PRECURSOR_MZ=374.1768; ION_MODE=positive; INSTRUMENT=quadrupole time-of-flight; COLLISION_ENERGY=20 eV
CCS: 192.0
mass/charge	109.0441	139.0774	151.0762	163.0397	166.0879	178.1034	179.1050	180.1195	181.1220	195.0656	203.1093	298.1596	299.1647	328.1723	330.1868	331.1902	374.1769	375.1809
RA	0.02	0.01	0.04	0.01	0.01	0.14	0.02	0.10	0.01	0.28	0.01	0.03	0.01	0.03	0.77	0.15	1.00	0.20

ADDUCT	[M+H]+
CANDIDATE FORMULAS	C18H25F2NO5 (-1.5 ppm), C21H24FNO4 (+1.6 ppm), C19H29F2NS2 (-3.8 ppm), C15H33FNO2PS2 (+5.6 ppm), C14H27N7OS2 (-6.2 ppm); 68 CHNOPSFCl formulas within 10 ppm
FORMULA	C21H24FNO4
PRECURSOR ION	C21H25FNO4+
FRAGMENTS	330.1868 C20H25FNO2+; 298.1596 C19H21FNO+; 195.0656 C10H11O4+; 180.1195 C11H15FN+; 178.1034 C11H13FN+
RDBE	10
SMILES	COc1cc(OC)cc(C(C(=O)O)N2CC(c3ccc(F)cc3)CC2C)c1
